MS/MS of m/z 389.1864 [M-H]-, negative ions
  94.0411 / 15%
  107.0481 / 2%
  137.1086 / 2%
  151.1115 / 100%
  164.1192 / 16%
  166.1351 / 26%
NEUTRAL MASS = 390.1935
FORMULA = C19H27ClN6O
FRAGMENTS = 166.1351 C9H16N3-; 164.1192 C9H14N3-; 94.0411 C4H4N3-
NAME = 1-[1-(3-chloropyridin-2-yl)pyrrolidin-3-yl]-3-[1-methyl-3-(3-methylbutyl)-1H-pyrazol-5-yl]urea
SMILES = CC(C)CCc1cc(NC(=O)NC2CCN(c3ncccc3Cl)C2)n(C)n1
INSTRUMENT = Bruker timsTOF Pro 2
COLLISION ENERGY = 60 eV
CCS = 211.0
